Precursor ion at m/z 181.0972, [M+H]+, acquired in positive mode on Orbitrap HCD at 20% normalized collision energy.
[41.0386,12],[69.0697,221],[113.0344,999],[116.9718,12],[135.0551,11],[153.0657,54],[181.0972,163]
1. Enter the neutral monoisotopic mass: 180.0899
2. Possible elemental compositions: C9H12N2O2 (+0.3 ppm)
3. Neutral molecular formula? C9H12N2O2
4. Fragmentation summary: 153.0657 C7H9N2O2+, 113.0344 C4H5N2O2+, 69.0697 C5H9+
5. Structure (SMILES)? O=C(O)c1cnn(C2CCCC2)c1
